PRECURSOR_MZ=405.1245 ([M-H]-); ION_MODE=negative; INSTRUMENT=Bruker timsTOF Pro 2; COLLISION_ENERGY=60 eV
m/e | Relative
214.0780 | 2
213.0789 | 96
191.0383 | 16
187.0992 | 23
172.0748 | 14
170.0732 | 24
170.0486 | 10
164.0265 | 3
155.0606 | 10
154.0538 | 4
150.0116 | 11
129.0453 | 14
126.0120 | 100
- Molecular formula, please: C21H19ClN6O
- Annotated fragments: 213.0789 C11H9N4O-; 191.0383 C10H8ClN2-; 187.0992 C10H11N4-; 170.0732 C10H8N3-; 155.0606 C10H7N2-; 154.0538 C10H6N2-
- The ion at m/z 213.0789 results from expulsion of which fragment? C10H9ClN2
- Ring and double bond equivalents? 15
- Enter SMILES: Cc1nc(-c2ccc(C)c(NC(=O)c3cnn(-c4cccc(Cl)c4)c3C)c2)n[nH]1
